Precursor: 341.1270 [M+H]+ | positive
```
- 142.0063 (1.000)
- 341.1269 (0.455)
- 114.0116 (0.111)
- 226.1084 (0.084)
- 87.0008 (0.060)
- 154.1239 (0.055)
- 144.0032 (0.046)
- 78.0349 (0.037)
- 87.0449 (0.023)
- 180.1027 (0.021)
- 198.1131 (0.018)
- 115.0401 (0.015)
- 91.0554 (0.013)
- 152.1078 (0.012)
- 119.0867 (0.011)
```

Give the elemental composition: C16H21ClN2O4. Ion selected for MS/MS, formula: C16H22ClN2O4+. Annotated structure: Cn1cc(Cl)cc1C(=O)N1CCC(C2CCC(C(=O)O)O2)CC1. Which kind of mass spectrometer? Bruker timsTOF Pro 2. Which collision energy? 20/40/60 eV combined. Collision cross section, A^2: 244.9.
